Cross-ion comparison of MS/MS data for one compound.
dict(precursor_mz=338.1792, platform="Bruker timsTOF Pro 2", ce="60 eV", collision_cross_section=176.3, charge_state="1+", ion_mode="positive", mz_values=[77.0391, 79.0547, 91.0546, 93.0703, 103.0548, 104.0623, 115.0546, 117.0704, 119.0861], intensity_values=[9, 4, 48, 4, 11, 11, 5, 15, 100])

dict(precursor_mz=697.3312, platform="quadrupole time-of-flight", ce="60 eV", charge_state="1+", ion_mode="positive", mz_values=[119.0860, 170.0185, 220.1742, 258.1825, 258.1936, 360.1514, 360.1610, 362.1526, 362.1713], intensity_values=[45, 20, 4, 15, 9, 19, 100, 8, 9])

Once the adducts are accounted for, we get 337.1719 from 338.1792 as [M+H]+, 337.1710 from 697.3312 as [2M+Na]+.
FORMULA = C18H27NO3S
FRAGMENTS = from the [M+H]+ precursor, 119.0861 C9H11+, 117.0704 C9H9+, 104.0623 C8H8+, 103.0548 C8H7+, 91.0546 C7H7+
SMILES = Cc1cccc(C)c1CN(CC1CCCO1)C1CCS(=O)(=O)C1
